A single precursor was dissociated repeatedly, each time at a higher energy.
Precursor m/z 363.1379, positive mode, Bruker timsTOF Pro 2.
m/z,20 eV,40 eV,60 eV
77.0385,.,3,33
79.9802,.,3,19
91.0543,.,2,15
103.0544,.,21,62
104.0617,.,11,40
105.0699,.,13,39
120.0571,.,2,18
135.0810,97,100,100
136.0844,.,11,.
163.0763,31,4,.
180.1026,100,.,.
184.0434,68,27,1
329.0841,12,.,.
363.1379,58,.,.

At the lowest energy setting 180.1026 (C10H14NO2+) is the base peak; at the highest, 135.0810 (C9H11O+) is.
Adduct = [M+H]+
Fragments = 329.0841 C18H17O4S+; 184.0434 C8H10NO2S+; 180.1026 C10H14NO2+; 163.0763 C10H11O2+; 135.0810 C9H11O+; 120.0571 C8H8O+; 105.0699 C8H9+; 104.0617 C8H8+
Formula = C18H22N2O4S
Smiles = O(C)c1cc(CC(=O)NC(C)c2cccc(S(N)(=O)=O)c2)ccc1C
Name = 2-(3-methoxy-4-methylphenyl)-N-[1-(3-sulfamoylphenyl)ethyl]acetamide
